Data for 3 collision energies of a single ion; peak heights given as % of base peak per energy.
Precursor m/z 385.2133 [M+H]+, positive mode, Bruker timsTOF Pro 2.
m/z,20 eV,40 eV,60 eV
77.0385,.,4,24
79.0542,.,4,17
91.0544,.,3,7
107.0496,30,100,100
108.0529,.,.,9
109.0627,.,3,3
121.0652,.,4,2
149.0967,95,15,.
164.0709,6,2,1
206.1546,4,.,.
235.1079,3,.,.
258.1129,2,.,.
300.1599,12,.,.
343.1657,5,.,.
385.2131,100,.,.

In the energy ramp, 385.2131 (C22H29N2O4+) starts as the base peak and 107.0496 (C7H7O+) ends as it.
1. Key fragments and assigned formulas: 149.0967 C10H13O+; 107.0496 C7H7O+; 79.0542 C6H7+; 77.0385 C6H5+
2. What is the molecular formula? C22H28N2O4
3. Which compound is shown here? N-(2,3-dihydro-1,4-benzodioxin-6-yl)-2-[ethyl({[2-(propan-2-yloxy)phenyl]methyl})amino]acetamide
4. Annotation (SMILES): CCN(CC(=O)Nc1ccc2c(c1)OCCO2)Cc1ccccc1OC(C)C
